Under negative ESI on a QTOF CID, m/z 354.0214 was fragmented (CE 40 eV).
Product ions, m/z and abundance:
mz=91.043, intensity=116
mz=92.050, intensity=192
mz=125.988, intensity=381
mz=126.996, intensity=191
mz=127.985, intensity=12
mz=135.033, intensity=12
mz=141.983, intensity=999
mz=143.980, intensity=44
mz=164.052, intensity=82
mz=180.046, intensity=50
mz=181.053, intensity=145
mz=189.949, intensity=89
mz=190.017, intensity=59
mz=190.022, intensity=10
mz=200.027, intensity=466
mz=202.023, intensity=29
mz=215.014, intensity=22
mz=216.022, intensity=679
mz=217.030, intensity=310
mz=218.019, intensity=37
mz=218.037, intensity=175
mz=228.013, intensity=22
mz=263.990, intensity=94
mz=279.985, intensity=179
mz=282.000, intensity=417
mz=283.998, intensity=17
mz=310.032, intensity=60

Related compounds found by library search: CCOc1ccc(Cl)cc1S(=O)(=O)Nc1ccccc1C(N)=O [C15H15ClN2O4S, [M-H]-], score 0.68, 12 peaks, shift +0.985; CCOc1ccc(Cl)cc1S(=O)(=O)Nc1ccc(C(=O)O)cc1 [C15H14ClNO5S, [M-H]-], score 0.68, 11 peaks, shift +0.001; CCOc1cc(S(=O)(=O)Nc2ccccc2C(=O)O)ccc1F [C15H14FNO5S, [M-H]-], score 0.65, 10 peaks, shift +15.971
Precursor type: [M-H]-
Identify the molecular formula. C15H14ClNO5S
Rings/DBs: 9
Which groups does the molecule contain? carboxylic acid, aniline nitrogen, sulfonamide, benzene ring, aryl chloride
Proper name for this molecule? 2-(5-chloro-2-ethoxybenzenesulfonamido)benzoic acid
Elucidated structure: CCOc1ccc(Cl)cc1S(=O)(=O)Nc1ccccc1C(=O)O
